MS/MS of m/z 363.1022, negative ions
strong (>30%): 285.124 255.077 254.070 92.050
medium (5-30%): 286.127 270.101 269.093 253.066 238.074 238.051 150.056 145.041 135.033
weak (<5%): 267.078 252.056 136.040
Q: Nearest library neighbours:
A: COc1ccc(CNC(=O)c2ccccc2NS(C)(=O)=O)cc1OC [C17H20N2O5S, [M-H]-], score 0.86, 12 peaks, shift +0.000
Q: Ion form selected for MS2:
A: [M-H]-
Q: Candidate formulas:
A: C11H19F3N2O8 (+0.3 ppm), C17H20N2O5S (+0.5 ppm), C13H19F2N4O4P (-4.7 ppm), C11H25ClN2O7S (+6.5 ppm); 122 CHNOPSFCl formulas within 10 ppm
Q: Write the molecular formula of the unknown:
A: C17H20N2O5S
Q: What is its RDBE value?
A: 9
Q: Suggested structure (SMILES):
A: c1ccc(C(=O)NCc2cc(OC)ccc2OC)c(NS(C)(=O)=O)c1
Q: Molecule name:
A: N-[(2,5-dimethoxyphenyl)methyl]-2-methanesulfonamidobenzamide
Q: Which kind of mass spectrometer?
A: Bruker timsTOF Pro 2
Q: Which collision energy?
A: 40 eV
Q: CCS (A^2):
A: 182.8
